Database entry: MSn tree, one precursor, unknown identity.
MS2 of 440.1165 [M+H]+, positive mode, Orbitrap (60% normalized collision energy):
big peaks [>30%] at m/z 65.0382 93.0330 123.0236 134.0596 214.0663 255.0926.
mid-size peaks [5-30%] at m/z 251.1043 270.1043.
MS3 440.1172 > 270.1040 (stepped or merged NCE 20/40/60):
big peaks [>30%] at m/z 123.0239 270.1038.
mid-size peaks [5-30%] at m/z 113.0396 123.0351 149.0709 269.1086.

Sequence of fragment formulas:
C23H20ClFN3O3+ -(C8H7ClO2)-> C15H13FN3O+
What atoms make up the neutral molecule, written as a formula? C23H19ClFN3O3. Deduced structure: CC(=NNC(=O)COc1ccccc1Cl)c1ccc(NC(=O)c2cccc(F)c2)cc1. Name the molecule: N-(4-{N-[(2-chlorophenoxy)acetyl]ethanehydrazonoyl}phenyl)-3-fluorobenzamide.
